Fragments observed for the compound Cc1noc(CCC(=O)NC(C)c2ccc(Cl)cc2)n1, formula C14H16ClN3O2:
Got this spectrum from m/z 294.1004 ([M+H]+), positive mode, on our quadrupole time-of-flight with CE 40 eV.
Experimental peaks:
# Dominant (over 30%)
103.0542	139.0310
# Intermediate (5 to 30%)
77.0385
CCS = 172.0
